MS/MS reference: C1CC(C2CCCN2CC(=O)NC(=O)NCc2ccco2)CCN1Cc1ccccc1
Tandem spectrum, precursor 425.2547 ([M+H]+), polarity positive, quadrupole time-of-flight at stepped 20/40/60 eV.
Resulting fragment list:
M/Z	Relative intensity %
84.0810	3
91.0545	46
120.0812	3
124.1123	3
134.0965	3
136.1124	2
226.1593	16
228.1751	2
257.2016	33
302.2228	9
328.2020	100
425.2543	26
